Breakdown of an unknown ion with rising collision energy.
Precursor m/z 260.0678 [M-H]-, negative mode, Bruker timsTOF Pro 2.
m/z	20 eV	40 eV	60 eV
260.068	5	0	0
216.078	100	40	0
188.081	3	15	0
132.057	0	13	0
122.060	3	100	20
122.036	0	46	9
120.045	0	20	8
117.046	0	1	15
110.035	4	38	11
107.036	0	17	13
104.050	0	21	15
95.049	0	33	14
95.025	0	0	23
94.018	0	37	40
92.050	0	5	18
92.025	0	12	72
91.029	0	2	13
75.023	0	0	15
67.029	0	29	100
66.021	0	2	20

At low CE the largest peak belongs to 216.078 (C11H10N3O2-); by high CE, 67.029 (C3H3N2-) is largest.
Formula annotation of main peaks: 216.078 C11H10N3O2-; 188.081 C10H10N3O-; 132.057 C7H6N3-; 122.060 C7H8NO-; 122.036 C5H4N3O-; 120.045 C7H6NO-; 110.035 C4H4N3O-; 104.050 C7H6N-
Formula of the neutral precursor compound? C12H11N3O4
Deduced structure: O=C(O)C1c2ccoc2CCN1C(=O)c1cnc[nH]1
Name: 5-(1H-imidazole-5-carbonyl)-4H,5H,6H,7H-furo[3,2-c]pyridine-4-carboxylic acid
